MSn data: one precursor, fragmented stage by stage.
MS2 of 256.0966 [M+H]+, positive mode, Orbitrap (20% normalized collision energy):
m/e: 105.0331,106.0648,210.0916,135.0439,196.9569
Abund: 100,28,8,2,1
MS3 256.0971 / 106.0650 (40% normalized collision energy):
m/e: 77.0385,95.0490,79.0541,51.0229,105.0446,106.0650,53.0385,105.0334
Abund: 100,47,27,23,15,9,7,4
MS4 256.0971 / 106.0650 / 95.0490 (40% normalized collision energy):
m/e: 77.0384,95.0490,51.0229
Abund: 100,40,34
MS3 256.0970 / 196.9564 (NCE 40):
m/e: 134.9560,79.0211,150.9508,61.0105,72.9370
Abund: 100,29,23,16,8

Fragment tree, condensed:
C15H14NO3+, minus C8H6O3 gives C7H8N+
1. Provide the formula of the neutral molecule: C15H13NO3
2. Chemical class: Benzenoids > Benzene and substituted derivatives > Benzoic acids and derivatives
3. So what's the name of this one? (R)-2-Benzamido-2-phenylacetic acid
4. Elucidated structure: c1ccc(C(NC(=O)c2ccccc2)C(=O)O)cc1
